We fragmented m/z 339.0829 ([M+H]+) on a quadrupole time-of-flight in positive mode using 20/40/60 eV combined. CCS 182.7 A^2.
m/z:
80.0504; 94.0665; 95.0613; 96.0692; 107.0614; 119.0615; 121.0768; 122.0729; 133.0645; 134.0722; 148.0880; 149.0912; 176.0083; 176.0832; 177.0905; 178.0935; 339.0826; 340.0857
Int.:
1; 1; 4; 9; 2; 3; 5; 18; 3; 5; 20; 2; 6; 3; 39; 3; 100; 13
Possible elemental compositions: C15H13ClF2N4O (+3.0 ppm), C11H19F4O3PS (+8.2 ppm), C16H16F2N2S2 (+9.8 ppm); 110 CHNOPSFCl formulas within 10 ppm
Anyone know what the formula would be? C15H13ClF2N4O
Parent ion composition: C15H14ClF2N4O+
Key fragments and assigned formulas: 176.0832 C9H10N3O+, 176.0083 C7H5ClF2N+, 96.0692 C5H8N2+
Structure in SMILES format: Cc1c(-c2cc(CNc3c(F)cc(Cl)cc3F)on2)cnn1C
